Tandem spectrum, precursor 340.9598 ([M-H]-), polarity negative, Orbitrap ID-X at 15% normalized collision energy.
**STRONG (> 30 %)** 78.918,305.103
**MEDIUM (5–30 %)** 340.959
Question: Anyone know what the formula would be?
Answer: C12H11BrN2O3S
